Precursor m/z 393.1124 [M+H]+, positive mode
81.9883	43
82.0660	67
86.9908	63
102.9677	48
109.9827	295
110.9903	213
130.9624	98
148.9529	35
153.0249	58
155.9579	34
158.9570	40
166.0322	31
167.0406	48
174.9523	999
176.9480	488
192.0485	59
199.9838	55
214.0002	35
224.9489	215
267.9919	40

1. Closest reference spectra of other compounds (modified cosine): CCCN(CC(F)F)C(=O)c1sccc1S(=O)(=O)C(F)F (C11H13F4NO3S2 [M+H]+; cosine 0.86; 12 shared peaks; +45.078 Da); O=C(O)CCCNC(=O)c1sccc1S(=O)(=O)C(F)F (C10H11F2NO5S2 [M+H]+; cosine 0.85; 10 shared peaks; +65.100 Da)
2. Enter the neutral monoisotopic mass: 392.1040
3. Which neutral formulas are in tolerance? C16H22F2N2O3S2 (+2.9 ppm), C10H16F4N6O6 (-4.1 ppm), C18H18ClF5N2 (-7.0 ppm), C17H13ClN10 (+9.7 ppm); 178 CHNOPSFCl formulas within 10 ppm
4. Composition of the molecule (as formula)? C16H22F2N2O3S2
5. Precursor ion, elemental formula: C16H23F2N2O3S2+
6. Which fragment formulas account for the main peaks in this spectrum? 176.9480 C5H2FO2S2+; 174.9523 C5H3O3S2+; 109.9827 C5H2OS+
7. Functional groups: amide; sulfone; tertiary amine; thiophene
8. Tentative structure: O=C(c1sccc1S(=O)(=O)C(F)F)N1CCCN(C2CCCC2)CC1
9. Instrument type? Bruker timsTOF Pro 2
10. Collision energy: 60 eV
11. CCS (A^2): 178.4
